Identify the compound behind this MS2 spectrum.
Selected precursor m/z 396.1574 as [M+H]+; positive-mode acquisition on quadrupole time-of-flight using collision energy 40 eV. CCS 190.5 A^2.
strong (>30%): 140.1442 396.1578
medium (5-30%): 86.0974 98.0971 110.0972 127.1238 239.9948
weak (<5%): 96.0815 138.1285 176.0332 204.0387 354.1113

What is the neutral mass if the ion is [M+H]+? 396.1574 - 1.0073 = 395.1501 Da.
Elemental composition C16H24F3N3O3S (+2.7 ppm, RDBE 5), picked from 119 formulas within 10 ppm.
Identify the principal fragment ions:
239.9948 C7H5F3NO3S+, loss of C9H20N2
140.1442 C9H18N+, loss of C7H7F3N2O3S
138.1285 C9H16N+, loss of C7H9F3N2O3S
127.1238 C7H15N2+, loss of C9H10F3NO3S
110.0972 C7H12N+, loss of C9H13F3N2O3S
98.0971 C6H12N+, loss of C10H13F3N2O3S
86.0974 C5H12N+, loss of C11H13F3N2O3S
Candidate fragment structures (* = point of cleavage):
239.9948 *S(=O)(=O)c1ccc(OCC(F)(F)F)nc1
140.1442 *CC1CCN(CCC)CC1
138.1285 *CC1CCN(CCC)CC1
127.1238 *CN1CCC(CN*)CC1
Match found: C16H24F3N3O3S / CCCN1CCC(CNS(=O)(=O)c2ccc(OCC(F)(F)F)nc2)CC1
